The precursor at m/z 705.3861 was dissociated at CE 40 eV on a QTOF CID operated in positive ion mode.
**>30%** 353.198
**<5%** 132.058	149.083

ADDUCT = [2M+H]+
FORMULA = C20H24N4O2
FRAGMENTS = 353.198 C20H25N4O2+
RDBE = 11
SMILES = CC(Oc1cccc(C(C)(C)C)c1)C(=O)NCc1nnc2ccccn12
